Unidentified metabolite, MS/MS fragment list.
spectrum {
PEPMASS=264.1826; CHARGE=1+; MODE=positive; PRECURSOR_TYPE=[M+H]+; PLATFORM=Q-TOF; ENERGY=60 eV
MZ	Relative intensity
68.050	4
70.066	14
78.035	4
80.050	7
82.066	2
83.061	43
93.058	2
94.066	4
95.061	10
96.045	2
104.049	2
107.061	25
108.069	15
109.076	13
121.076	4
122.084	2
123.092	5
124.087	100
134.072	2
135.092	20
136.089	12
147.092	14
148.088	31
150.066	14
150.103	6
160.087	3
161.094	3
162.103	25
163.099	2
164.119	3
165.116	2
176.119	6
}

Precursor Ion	C13H22N5O+
Formula	C13H21N5O
Groups	aniline nitrogen, urea, pyrrolidine, pyrimidine
Smiles	C1(Nc2cc(C)nc(C)n2)CCN(C(=O)NCC)C1
